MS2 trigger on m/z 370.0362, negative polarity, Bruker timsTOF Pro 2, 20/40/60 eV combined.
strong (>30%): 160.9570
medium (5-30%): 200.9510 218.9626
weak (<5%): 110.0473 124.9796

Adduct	[M-H]-
Neutral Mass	371.0440
Precursor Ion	C15H14Cl2N3O4-
Fragments	200.9510 C8H3Cl2O2-; 160.9570 C6H3Cl2O-; 124.9796 C6H2ClO-
Formula	C15H15Cl2N3O4
Rdbe	9
Groups	amide; benzene ring; morpholine; aryl chloride
Smiles	Cc1noc(C2COCCN2C(=O)COc2cc(Cl)ccc2Cl)n1
Name	2-(2,5-dichlorophenoxy)-1-[3-(3-methyl-1,2,4-oxadiazol-5-yl)morpholin-4-yl]ethan-1-one
